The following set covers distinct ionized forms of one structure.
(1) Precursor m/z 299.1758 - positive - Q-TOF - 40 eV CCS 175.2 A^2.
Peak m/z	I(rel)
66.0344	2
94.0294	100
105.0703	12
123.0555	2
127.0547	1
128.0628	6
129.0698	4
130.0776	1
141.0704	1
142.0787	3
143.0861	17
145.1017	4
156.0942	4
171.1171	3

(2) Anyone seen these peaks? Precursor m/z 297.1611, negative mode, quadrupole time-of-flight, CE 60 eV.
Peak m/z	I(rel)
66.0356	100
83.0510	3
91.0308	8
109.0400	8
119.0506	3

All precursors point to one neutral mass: 298.1685 from 299.1758 as [M+H]+; 298.1684 from 297.1611 as [M-H]-.
{"formula": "C18H22N2O2", "fragments": "from the [M-H]- precursor, 109.0400 C5H5N2O-, 91.0308 C5H3N2-, 83.0510 C5H7O-, 66.0356 C4H4N-", "smiles": "Cc1ccc(C2OCCCC2CNC(=O)c2ccc[nH]2)cc1"}
